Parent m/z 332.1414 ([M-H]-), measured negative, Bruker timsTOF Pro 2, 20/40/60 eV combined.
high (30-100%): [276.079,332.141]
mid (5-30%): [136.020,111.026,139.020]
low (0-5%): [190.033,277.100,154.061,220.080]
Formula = C17H20FN3O3
Smiles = COCn1ccc(C(=O)NC2CC(C)(C)Oc3ccc(F)cc32)n1
